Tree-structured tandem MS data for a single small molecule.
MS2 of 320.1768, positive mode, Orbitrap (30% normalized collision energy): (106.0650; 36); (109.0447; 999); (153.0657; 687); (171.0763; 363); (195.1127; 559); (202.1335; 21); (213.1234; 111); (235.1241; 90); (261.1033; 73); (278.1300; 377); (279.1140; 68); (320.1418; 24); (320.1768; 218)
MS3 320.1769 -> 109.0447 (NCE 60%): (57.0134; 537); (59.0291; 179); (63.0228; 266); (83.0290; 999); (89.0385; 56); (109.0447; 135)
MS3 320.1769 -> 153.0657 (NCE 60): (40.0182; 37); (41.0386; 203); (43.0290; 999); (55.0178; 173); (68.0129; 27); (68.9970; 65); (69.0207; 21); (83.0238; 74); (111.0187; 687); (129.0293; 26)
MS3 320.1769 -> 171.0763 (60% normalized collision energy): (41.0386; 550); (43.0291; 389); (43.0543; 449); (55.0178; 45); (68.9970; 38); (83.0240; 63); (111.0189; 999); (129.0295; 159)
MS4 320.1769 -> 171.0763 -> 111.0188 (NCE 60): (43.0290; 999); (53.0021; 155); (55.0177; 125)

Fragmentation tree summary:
C17H23FN3O2+ -(C10H17N3O2)-> C7H6F+
C17H23FN3O2+ -(C10H14FN)-> C7H9N2O2+
- Adduct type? [M+H]+
- Neutral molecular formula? C17H22FN3O2
- Structure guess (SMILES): CCCOc1nn(CCC)cc1C(=O)NCc1ccc(F)cc1
